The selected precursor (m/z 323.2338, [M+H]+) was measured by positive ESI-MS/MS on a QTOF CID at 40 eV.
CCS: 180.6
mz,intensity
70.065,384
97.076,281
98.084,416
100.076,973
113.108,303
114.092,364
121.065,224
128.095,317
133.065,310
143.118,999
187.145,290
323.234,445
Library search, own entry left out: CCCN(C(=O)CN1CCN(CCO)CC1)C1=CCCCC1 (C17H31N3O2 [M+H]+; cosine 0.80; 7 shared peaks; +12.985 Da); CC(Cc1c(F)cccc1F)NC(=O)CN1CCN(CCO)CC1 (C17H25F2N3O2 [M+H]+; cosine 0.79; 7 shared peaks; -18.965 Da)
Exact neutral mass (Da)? 322.2256
Q: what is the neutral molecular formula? C18H30N2O3
PRECURSOR_FORMULA: C18H31N2O3+
Product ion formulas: 143.118 C7H15N2O+, 133.065 C9H9O+, 128.095 C6H12N2O+, 114.092 C6H12NO+, 113.108 C6H13N2+, 100.076 C5H10NO+, 98.084 C5H10N2+, 70.065 C4H8N+
Structure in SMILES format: CC(C)c1ccccc1OCC(O)CN1CCN(CCO)CC1
